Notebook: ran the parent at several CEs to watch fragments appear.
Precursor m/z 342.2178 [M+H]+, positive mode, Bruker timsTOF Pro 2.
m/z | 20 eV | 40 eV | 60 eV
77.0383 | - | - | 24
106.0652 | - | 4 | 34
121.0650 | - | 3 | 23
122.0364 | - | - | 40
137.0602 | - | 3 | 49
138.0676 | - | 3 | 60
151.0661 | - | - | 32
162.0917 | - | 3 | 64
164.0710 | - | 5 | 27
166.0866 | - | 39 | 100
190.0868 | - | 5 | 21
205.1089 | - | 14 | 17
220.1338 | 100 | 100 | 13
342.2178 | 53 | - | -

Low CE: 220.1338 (C13H18NO2+) most intense. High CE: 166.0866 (C9H12NO2+) most intense.
fragments: 220.1338 C13H18NO2+, 205.1089 C12H15NO2+, 190.0868 C11H12NO2+, 166.0866 C9H12NO2+, 164.0710 C9H10NO2+, 162.0917 C10H12NO+, 137.0602 C8H9O2+, 121.0650 C8H9O+
formula: C20H27N3O2
smiles: COc1cc(OC)cc(N2CCC(NC(C)c3ccccn3)CC2)c1
